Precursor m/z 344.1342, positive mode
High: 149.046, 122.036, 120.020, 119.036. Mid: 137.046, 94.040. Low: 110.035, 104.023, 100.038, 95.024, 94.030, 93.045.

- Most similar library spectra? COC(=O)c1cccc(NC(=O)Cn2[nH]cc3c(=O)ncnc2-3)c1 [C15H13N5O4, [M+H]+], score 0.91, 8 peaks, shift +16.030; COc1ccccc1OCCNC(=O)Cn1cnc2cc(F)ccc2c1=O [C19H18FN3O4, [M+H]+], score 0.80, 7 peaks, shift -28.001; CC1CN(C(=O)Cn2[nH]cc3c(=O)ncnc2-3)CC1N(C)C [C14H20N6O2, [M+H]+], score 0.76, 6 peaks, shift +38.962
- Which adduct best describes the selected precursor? [M+H]+
- Give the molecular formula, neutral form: C14H16F3N5O2
- Proposed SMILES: O=C(Cn1[nH]cc2c(=O)ncnc1-2)N(CC(F)(F)F)C1CCCC1
- Instrument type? Bruker timsTOF Pro 2
- CE: 60 eV
- Collision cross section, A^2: 176.5
